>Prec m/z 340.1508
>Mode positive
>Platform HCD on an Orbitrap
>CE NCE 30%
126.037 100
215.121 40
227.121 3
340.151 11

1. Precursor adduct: [M+H]+
2. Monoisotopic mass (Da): 339.1439
3. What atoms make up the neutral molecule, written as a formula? C16H25N3OS2
4. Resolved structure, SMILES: Cc1nc(C)c(CN2CCCC(C(=O)N3CCSCC3)C2)s1
